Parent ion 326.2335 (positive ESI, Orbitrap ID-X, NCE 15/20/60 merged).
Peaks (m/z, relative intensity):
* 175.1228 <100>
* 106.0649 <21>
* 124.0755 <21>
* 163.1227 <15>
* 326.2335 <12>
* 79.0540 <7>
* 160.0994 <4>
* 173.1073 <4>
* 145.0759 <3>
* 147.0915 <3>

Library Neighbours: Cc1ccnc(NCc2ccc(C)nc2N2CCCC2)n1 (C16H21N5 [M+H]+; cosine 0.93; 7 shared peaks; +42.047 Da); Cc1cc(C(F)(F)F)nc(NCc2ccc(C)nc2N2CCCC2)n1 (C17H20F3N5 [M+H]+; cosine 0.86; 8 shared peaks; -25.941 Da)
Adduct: [M+H]+
Formula: C19H27N5
Smiles: Cc1ccc(CNc2nccc(C(C)(C)C)n2)c(N2CCCC2)n1
